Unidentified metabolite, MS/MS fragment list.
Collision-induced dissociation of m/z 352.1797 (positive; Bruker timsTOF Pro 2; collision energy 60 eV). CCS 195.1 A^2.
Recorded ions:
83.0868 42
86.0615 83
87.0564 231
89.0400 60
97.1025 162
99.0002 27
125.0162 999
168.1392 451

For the [M+H]+ case the neutral comes to 352.1797 - 1.0073 = 351.1724 Da.
Formula: C18H26ClN3O2, +3.0 ppm, RDBE 7 (one of 40 candidates at 10 ppm).
Can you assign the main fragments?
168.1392 C10H18NO+, loss of C8H9ClN2O
125.0162 C7H6Cl+, loss of C11H21N3O2; chlorobenzyl
97.1025 C7H13+, loss of C11H14ClN3O2
89.0400 C7H5+, loss of C11H22ClN3O2
87.0564 C3H7N2O+, loss of C15H20ClNO
86.0615 C4H8NO+, loss of C14H19ClN2O
83.0868 C6H11+, loss of C12H16ClN3O2
Best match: O=C(CC1CCCCC1)NCCNC(=O)NCc1ccc(Cl)cc1 [C18H26ClN3O2]
